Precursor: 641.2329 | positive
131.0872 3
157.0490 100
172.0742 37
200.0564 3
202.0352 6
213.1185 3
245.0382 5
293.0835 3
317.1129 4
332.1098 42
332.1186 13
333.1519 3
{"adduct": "[2M+Na]+", "formula": "C16H15N5O2", "rdbe": "12", "groups": "alcohol, urea, benzene ring, pyridine", "smiles": "O=C(Nc1nc2ccccn2n1)NC1c2ccccc2CC1O", "instrument": "Bruker timsTOF Pro 2", "collision_energy": "60 eV", "ccs": "258.4"}
